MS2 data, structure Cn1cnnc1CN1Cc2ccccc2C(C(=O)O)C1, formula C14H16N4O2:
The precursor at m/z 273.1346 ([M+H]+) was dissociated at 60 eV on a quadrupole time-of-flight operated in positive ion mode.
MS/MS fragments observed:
(132.081,51)[C9H10N+] (130.066,100)[C9H8N+] (117.065,59) (116.062,22)[C9H8+] (115.055,65)[C9H7+] (105.070,27)[C8H9+]
(103.055,79)[C8H7+] (91.055,26)[C7H7+]
